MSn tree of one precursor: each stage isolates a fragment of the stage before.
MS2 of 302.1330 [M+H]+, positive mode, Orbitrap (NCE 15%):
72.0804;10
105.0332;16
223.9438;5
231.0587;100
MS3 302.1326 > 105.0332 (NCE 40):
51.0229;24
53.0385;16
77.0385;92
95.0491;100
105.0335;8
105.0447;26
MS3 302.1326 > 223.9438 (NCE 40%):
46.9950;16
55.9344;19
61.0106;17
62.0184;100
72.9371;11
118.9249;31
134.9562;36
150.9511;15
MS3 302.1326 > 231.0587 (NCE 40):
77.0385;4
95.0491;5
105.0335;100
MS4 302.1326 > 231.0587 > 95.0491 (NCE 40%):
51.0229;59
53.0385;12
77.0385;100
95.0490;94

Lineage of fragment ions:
C16H20N3OS+ -(C9H15N3S)-> C7H5O+
C16H20N3OS+ -(C4H9N)-> C12H11N2OS+
1. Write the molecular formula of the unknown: C16H19N3OS
2. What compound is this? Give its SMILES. Cc1nc(NC(=O)c2ccccc2)sc1CN1CCCC1
